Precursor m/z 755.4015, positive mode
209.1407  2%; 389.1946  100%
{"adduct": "[2M+Na]+", "formula": "C21H26N4O2", "smiles": "CC(=O)Nc1cn[nH]c1C1CCCN(C(=O)C2CCCc3ccccc32)C1", "instrument": "Bruker timsTOF Pro 2", "collision_energy": "60 eV", "ccs": "260.7"}
